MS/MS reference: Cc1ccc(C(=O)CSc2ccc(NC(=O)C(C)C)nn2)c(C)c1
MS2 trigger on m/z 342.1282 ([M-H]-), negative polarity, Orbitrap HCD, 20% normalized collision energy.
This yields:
dominant (>30%): 209.062 / 272.085 [C14H14N3OS-] / 342.127 [C18H20N3O2S-]
intermediate (5-30%): 176.082 / 195.046 / 309.147
